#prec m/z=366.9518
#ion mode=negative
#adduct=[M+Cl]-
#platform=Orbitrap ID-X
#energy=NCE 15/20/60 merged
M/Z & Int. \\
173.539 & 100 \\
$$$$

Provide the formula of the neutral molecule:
C11H13BrN2O3S
